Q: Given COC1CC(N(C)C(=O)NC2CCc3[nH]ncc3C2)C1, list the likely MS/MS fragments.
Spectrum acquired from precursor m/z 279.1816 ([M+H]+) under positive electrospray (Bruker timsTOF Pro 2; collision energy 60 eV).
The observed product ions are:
+++ [> 30 %] at m/z 77.039, 84.081 [C5H10N+], 85.065 [C5H9O+], 94.066 [C6H8N+], 121.077 [C7H9N2+].
++ [5–30 %] at m/z 78.035 [C5H4N+], 80.050 [C5H6N+], 81.045 [C4H5N2+], 81.058 [C5H7N+], 93.058 [C6H7N+], 104.050 [C7H6N+], 105.045 [C6H5N2+], 106.053 [C6H6N2+].
+ [≤ 5 %] at m/z 92.051 [C6H6N+], 119.060 [C7H7N2+], 164.082 [C8H10N3O+].
